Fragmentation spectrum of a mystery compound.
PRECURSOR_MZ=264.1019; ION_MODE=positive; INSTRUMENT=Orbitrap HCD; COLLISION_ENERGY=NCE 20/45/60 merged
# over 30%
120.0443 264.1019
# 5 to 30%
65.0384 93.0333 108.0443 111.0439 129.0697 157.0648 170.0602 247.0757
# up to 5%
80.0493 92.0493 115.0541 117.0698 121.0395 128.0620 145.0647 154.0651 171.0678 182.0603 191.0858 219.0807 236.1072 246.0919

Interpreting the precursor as [M+H]+ gives M = 264.1019 - 1.0073, i.e. 263.0946 Da.
There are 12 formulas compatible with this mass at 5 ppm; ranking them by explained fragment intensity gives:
C8H15FN5O2P -0.4 ppm, 100%
C7H11F2N7O2 +1.5 ppm, 100%
C17H13NO2 0.0 ppm, 98%
Parsimony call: C17H13NO2 (0.0 ppm, RDBE 12) beats C7H11F2N7O2, which covers the fragments equally but needs more heteroatom kinds.
Can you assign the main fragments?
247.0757 C17H11O2+, loss of ammonia (H3N)
170.0602 C11H8NO+, loss of C6H6O
129.0697 C10H9+, loss of C7H5NO2
120.0443 C7H6NO+, loss of C10H8O
93.0333 C6H5O+, loss of C11H9NO
92.0493 C6H6N+, loss of C11H8O2
65.0384 C5H5+, loss of C12H9NO2
Fragmentation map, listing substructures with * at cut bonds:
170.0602 *N=Cc1c(O)ccc2ccccc12
129.0697 *c1ccc2ccccc2c1*
120.0443 *C=Nc1ccccc1O
93.0333 *c1ccccc1O
On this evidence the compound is HAMNO (C17H13NO2), SMILES Oc1ccccc1N=Cc1c(O)ccc2ccccc12.
What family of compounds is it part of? Benzenoids > Naphthalenes > Naphthols and derivatives
